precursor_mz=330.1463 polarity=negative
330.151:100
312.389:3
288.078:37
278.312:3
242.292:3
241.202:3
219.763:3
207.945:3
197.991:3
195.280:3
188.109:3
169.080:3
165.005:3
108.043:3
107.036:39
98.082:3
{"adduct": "[M-H]-", "formula": "C17H21N3O4", "groups": "carboxylic acid, amide, methoxy, benzene ring, pyrazole", "name": "2-methoxy-4-[2-(1,3,5-trimethyl-1H-pyrazol-4-yl)propanamido]benzoic acid", "smiles": "COc1cc(NC(=O)C(C)c2c(C)nn(C)c2C)ccc1C(=O)O", "instrument": "Bruker timsTOF Pro 2", "collision_energy": "20/40/60 eV combined", "ccs": "205.2"}
